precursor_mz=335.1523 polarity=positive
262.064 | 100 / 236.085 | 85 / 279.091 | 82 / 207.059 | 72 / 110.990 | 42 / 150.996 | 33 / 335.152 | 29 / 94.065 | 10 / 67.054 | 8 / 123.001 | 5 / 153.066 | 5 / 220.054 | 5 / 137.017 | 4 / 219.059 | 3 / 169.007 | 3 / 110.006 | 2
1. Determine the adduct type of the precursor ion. [M+H]+
2. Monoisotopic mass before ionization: 334.1463
3. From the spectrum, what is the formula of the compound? C16H22N4O2S
4. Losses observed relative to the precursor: C4H8 (butene) to 279.091
5. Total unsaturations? 8
6. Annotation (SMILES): CC(C)(C)NC(=O)N1CCCC(c2nnc(-c3ccsc3)o2)C1
7. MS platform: Orbitrap ID-X
8. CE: stepped or merged NCE 20/30/60
